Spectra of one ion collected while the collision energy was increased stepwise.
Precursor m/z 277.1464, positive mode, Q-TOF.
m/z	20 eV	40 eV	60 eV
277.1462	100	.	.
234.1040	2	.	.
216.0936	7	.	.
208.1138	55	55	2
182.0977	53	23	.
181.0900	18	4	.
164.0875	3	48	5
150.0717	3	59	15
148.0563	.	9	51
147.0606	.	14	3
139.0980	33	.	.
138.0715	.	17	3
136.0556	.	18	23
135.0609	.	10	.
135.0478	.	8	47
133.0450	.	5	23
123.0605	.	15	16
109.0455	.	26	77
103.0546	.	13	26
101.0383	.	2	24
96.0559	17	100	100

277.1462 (C14H18FN4O+) rules the low-energy spectrum, and 96.0559 (C4H6N3+) rules the high-energy one.
Q: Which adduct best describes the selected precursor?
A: [M+H]+
Q: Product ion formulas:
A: 208.1138 C12H15FNO+; 182.0977 C10H13FNO+; 164.0875 C10H11FN+; 150.0717 C9H9FN+; 148.0563 C9H7FN+; 147.0606 C10H8F+; 139.0980 C6H11N4+; 138.0715 C8H9FN+
Q: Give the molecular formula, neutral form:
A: C14H17FN4O
Q: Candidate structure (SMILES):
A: CC(c1nnc[nH]1)N1CCOC(c2cccc(F)c2)C1
